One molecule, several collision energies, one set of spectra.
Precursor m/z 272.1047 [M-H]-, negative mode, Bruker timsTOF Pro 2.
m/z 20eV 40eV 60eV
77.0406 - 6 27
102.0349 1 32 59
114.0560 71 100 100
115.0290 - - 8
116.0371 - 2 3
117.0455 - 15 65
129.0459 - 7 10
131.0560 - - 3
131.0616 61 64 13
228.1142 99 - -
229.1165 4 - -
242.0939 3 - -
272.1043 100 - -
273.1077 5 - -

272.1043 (C14H14N3O3-) rules the low-energy spectrum, and 114.0560 (C5H8NO2-) rules the high-energy one.
formula: C14H15N3O3
smiles: O=C(O)C1CCN(C(=O)Cn2ncc3ccccc32)C1
